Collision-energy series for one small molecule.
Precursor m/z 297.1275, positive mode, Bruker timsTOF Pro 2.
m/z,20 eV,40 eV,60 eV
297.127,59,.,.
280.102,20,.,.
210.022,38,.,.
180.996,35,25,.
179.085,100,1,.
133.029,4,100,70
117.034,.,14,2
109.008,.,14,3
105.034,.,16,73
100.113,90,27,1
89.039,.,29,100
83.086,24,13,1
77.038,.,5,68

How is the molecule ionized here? [M+H]+
List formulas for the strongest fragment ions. 280.102 C14H18NO3S+, 210.022 C9H8NO3S+, 180.996 C8H5O3S+, 117.034 C8H5O+, 100.113 C6H14N+, 89.039 C7H5+, 83.086 C6H11+, 77.038 C6H5+
Give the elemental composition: C14H20N2O3S
Q: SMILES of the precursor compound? CCCCC(CN)NS(=O)(=O)c1cc2ccccc2o1
